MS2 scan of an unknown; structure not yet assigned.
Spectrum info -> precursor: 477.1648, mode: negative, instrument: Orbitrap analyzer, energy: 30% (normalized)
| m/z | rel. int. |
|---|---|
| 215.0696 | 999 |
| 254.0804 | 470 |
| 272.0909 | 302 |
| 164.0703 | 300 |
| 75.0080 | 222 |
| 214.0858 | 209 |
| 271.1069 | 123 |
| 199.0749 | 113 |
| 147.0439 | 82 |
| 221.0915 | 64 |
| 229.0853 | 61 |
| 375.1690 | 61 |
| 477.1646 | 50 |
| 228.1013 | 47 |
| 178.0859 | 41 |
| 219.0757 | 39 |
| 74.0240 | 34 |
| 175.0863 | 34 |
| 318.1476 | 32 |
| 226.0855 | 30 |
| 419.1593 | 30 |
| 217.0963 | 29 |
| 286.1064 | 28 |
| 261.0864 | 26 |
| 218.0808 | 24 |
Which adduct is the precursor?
[M-H]-
Which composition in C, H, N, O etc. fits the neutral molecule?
C26H26N2O7
Translate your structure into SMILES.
N(C(=O)CNC(=O)COc1ccc2c3c(c(=O)oc2c1)CCCC3)C(Cc1ccccc1)C(=O)O
Which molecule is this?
EiM07-17378
